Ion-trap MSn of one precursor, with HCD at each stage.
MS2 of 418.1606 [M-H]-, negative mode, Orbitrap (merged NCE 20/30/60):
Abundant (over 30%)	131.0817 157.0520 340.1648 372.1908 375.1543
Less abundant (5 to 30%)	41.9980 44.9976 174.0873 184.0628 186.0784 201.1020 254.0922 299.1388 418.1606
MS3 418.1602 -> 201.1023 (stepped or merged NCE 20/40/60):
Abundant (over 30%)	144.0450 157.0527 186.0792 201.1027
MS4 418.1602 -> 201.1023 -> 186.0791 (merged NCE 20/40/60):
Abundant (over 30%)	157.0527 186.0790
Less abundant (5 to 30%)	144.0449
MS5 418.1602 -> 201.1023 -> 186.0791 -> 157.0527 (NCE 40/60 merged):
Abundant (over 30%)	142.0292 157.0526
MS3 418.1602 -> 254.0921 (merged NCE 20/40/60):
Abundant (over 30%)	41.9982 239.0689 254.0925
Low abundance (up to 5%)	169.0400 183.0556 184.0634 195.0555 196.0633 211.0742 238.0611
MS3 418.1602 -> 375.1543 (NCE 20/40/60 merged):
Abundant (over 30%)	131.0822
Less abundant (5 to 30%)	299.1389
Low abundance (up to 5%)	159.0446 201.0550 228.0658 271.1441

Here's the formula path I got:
C20H24N3O7- -(CHNO)-> C19H23N2O6-
{"formula": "C20H25N3O7", "name": "EiM08-08815", "smiles": "COc1cc2oc(=O)cc(C)c2cc1CCC(=O)NC(CCCNC(N)=O)C(=O)O"}
